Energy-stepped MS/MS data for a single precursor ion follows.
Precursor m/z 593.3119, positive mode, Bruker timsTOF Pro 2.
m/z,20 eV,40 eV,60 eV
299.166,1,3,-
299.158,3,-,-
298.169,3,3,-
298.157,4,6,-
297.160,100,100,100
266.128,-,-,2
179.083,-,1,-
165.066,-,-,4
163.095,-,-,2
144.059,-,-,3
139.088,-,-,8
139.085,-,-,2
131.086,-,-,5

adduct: [2M+H]+
formula: C18H20N2O2
smiles: c1(C)cc(=O)n(C)cc1NC(=O)C1CC1c1ccccc1C
